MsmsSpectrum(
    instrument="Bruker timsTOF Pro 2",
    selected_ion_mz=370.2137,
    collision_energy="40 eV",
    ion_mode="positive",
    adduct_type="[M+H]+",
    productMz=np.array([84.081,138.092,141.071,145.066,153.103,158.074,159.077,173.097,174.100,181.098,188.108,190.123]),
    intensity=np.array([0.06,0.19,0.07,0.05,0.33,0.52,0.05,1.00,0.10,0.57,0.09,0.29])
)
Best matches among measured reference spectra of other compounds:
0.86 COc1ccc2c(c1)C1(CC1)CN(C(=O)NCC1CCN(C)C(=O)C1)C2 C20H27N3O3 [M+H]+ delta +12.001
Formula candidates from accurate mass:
C15H33Cl2N5O (+0.6 ppm), C15H29F2N3O5 (-3.0 ppm), C21H27N3O3 (+3.2 ppm), C14H32N3O6P (+9.6 ppm), C19H26F3N3O (+9.8 ppm); 44 CHNOPSFCl formulas within 10 ppm
Candidate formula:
C21H27N3O3
Assign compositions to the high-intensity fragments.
190.123 C12H16NO+, 181.098 C9H13N2O2+, 173.097 C12H13O+, 158.074 C9H8N3+, 153.103 C8H13N2O+
Propose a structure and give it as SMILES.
COc1ccc2c(c1)C1(CC1)CN(C(=O)NC1CC3CCCCN3C1=O)C2
